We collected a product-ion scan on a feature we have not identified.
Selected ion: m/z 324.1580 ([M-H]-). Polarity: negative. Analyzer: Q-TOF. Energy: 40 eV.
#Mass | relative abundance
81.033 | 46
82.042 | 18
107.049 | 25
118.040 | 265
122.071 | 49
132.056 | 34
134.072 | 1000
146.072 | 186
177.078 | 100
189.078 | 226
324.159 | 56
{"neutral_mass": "325.1651", "precursor_ion": "C16H18N7O-", "formula": "C16H19N7O", "rdbe": "11", "smiles": "Cc1nn(C)c2ncc(C(=O)N3CCCCC3c3nc[nH]n3)cc12"}
